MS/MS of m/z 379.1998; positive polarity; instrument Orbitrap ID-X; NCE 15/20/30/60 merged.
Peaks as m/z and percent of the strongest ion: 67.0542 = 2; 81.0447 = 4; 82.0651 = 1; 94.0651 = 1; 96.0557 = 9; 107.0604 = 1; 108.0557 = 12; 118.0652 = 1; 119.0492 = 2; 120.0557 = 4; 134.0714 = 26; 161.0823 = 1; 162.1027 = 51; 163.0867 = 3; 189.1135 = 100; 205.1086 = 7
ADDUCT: [M+H]+
NEUTRAL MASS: 378.1917
PRECURSOR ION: C19H23N8O+
FRAGMENTS: 189.1135 C10H13N4+, 162.1027 C9H12N3+, 134.0714 C7H8N3+, 108.0557 C5H6N3+, 96.0557 C4H6N3+
FORMULA: C19H22N8O
RDBE: 13
GROUPS: amide, aniline nitrogen, benzene ring, piperidine
SMILES: C1CCN(c2cccnn2)CC1NC(=O)Cn1nnc(-c2ccc(C)cc2)n1
